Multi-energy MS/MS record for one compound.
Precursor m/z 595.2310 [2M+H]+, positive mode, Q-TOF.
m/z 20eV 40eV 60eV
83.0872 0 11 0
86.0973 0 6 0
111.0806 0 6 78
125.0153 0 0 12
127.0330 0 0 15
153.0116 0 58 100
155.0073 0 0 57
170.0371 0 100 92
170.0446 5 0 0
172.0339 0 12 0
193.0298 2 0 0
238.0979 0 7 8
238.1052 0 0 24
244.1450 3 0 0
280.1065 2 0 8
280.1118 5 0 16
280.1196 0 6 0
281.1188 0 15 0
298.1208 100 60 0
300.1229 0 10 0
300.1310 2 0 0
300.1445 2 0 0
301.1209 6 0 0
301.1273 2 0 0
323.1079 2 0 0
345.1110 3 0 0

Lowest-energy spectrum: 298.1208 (C15H21ClNO3+) on top. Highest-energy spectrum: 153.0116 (C8H6ClO+) on top.
Q: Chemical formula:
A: C15H20ClNO3
Q: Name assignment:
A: 3-[(2-chloro-3-methylphenyl)formamido]-3,4-dimethylpentanoic acid
Q: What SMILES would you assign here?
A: Cc1cccc(C(=O)NC(C)(CC(=O)O)C(C)C)c1Cl
